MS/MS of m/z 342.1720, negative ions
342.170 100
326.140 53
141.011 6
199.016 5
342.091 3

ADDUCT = [M-H]-
FORMULA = C21H21N5
GROUPS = benzene ring; pyridine; imidazole
SMILES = Cc1cccc(-c2[nH]c(C(C)(C)C)nc2-c2ccc3nccnc3c2)n1
INSTRUMENT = Orbitrap ID-X
COLLISION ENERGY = merged NCE 20/60
